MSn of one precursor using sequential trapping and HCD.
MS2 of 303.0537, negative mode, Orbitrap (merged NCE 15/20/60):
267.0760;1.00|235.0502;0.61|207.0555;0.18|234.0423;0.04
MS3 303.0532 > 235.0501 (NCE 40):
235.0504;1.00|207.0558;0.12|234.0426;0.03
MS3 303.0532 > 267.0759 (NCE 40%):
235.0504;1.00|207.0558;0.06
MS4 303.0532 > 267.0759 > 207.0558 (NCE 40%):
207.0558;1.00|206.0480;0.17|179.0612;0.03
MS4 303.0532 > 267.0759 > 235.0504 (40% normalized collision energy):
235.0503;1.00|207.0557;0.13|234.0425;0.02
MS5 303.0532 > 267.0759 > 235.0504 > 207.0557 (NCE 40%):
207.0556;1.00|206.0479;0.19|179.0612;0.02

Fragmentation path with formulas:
C15H12ClN2O3- -(CH5ClO)-> C14H7N2O2-
C15H12ClN2O3- -(ClH)-> C15H11N2O3- -(C2H4O2)-> C13H7N2O-
C15H12ClN2O3- -(ClH)-> C15H11N2O3- -(CH4O)-> C14H7N2O2- -(CO)-> C13H7N2O-
Q: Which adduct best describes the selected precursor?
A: [M+Cl]-
Q: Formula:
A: C15H12N2O3
Q: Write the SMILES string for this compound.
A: COC(=O)c1[nH]c(=O)c2ccccc2c1-c1ccc[nH]1
